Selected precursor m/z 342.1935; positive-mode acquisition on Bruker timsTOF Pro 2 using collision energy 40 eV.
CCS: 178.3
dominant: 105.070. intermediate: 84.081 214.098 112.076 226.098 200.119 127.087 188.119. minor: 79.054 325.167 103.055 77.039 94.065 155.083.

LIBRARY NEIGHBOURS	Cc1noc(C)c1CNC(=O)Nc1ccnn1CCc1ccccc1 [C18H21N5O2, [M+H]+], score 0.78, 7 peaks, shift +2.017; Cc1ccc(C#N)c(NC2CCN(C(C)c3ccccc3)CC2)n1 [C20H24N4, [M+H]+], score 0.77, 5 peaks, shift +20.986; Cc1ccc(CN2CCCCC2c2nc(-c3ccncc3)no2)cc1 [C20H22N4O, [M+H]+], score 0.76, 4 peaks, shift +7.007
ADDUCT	[M+H]+
NEUTRAL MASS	341.1852
FORMULA	C18H23N5O2
PRECURSOR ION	C18H24N5O2+
RDBE	10
SMILES	NC(=O)N1CCCC(C(=O)Nc2ccnn2CCc2ccccc2)C1
